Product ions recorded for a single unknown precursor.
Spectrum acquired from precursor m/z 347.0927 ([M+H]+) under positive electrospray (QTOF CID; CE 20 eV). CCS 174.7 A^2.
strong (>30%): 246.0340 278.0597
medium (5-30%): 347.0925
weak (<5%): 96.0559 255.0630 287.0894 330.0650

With [M+H]+ as the ion type, we get M = 347.0927 - 1.0073 = 346.0854.
107 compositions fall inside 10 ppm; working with C14H14N6O3S (+1.8 ppm; RDBE 11).
Consistent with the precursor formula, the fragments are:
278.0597 C12H12N3O3S+, loss of C2H3N3
246.0340 C11H8N3O2S+, loss of C3H7N3O
Here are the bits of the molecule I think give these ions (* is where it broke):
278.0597 *CCSc1nc2nc(C)cc(C(=O)OC)c2c(=O)[nH]1
246.0340 *CCSc1nc2nc(C)cc(C(*)=O)c2c(=O)[nH]1
The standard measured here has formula C14H14N6O3S and structure c12c(C(=O)OC)cc(C)nc1nc(SCCn1cncn1)[nH]c2=O.
